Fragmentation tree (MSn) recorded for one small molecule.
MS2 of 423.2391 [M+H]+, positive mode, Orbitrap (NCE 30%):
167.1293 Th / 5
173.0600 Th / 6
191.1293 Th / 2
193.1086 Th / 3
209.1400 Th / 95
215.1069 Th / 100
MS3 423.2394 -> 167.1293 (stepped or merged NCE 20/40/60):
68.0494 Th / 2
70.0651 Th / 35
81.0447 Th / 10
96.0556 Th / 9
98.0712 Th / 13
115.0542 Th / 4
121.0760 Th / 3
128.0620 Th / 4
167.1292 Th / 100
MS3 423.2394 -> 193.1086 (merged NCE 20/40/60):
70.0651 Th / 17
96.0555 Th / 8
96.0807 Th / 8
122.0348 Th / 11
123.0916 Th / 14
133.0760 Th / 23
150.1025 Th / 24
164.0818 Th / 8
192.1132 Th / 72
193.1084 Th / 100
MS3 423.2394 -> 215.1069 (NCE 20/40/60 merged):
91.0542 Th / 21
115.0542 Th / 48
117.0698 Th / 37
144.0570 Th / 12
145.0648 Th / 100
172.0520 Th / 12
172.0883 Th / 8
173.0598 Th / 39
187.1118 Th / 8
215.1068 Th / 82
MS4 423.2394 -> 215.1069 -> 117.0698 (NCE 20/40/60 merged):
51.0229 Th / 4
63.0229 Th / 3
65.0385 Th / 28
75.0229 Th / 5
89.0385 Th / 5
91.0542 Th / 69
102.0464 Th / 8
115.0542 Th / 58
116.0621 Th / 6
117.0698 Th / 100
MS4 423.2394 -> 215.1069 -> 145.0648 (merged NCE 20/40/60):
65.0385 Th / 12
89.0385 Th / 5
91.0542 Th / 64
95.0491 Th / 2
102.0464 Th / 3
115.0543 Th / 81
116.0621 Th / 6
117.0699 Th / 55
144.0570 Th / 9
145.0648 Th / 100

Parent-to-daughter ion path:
C24H31N4O3+ -(C16H16O3)-> C8H15N4+
C24H31N4O3+ -(C15H18O2)-> C9H13N4O+
C24H31N4O3+ -(C10H16N4O)-> C14H15O2+ -(C5H6O2)-> C9H9+
C24H31N4O3+ -(C10H16N4O)-> C14H15O2+ -(C4H6O)-> C10H9O+
Formula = C24H30N4O3
Smiles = CC(=O)Nc1cn[nH]c1C1CCCN(C(=O)Cc2coc3cc(C)c(C(C)C)cc23)C1
